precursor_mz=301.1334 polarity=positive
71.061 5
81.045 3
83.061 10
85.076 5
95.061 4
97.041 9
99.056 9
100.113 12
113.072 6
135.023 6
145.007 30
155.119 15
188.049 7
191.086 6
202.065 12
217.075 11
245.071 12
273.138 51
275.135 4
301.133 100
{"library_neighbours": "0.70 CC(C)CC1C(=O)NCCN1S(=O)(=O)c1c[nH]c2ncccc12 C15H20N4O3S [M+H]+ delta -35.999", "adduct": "[M+H]+", "candidate_formulas": "C12H20N4O3S (+1.7 ppm), C7H15F3N8O2 (-2.9 ppm), C11H25ClN2O3S (-4.4 ppm); 37 CHNOPSFCl formulas within 10 ppm", "formula": "C12H20N4O3S", "fragments": "273.138 C11H21N4O2S+; 155.119 C8H15N2O+; 145.007 C4H5N2O2S+", "neutral_losses": "CO (carbon monoxide) to 273.138", "groups": "lactam, sulfonamide, piperazine, pyrazole", "smiles": "CC(C)CN1CCN(S(=O)(=O)c2ccnn2C)CC1=O", "name": "4-[(1-methyl-1H-pyrazol-5-yl)sulfonyl]-1-(2-methylpropyl)piperazin-2-one", "instrument": "Bruker timsTOF Pro 2", "collision_energy": "20/40/60 eV combined", "ccs": "166.2"}
